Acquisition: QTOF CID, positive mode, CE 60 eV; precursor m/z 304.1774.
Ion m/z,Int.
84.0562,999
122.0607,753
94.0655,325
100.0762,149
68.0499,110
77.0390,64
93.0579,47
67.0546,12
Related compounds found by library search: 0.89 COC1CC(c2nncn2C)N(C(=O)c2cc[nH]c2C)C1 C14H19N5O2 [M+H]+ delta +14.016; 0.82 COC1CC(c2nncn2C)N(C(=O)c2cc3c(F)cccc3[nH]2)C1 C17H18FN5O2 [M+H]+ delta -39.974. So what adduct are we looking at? [M+H]+. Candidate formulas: C10H24F3N5S (-1.1 ppm), C15H21N5O2 (+2.0 ppm), C14H25NO6 (+6.4 ppm), C10H19F2N9 (-10.0 ppm); 14 CHNOPSFCl formulas within 10 ppm. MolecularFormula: C15H21N5O2. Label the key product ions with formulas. 122.0607 C7H8NO+, 100.0762 C5H10NO+, 94.0655 C6H8N+, 93.0579 C6H7N+, 84.0562 C3H6N3+, 77.0390 C6H5+, 68.0499 C4H6N+. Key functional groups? amide, methoxy, pyrrolidine. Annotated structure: COC1CC(c2nncn2C)N(C(=O)c2[nH]c(C)cc2C)C1.
